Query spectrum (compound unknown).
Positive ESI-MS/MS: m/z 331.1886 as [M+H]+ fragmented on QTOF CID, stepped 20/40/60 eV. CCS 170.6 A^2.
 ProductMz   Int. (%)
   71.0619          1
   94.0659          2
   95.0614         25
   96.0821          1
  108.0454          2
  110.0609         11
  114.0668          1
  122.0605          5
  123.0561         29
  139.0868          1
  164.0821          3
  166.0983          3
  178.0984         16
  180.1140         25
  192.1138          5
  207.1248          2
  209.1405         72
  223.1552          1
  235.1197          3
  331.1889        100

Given [M+H]+, one obtains M = 331.1886 - 1.0073 = 330.1813 Da.
37 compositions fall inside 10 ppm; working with C16H22N6O2 (+2.7 ppm; RDBE 9).
Fragment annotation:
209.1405 C10H17N4O+, loss of C6H6N2O
192.1138 C10H14N3O+, loss of C6H9N3O
180.1140 C9H14N3O+, loss of C7H9N3O
178.0984 C9H12N3O+, loss of C7H11N3O
123.0561 C6H7N2O+, loss of C10H16N4O
110.0609 C6H8NO+, loss of C10H15N5O
95.0614 C5H7N2+, loss of C11H16N4O2
Annotation: CN(C)c1nc(O)cc(C2CCN(C(=O)Cc3ccnn3C)C2)n1, C16H22N6O2
